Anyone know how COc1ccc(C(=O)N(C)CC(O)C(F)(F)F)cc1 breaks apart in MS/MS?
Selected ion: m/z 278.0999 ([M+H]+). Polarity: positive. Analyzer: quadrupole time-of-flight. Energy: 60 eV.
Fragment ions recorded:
# m/z, height, annotation
63.023, 3, C5H3+
77.039, 100, C6H5+
79.054, 4, C6H7+
92.026, 69, 
107.050, 20, 
135.045, 27, 
CCS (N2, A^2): 154.1
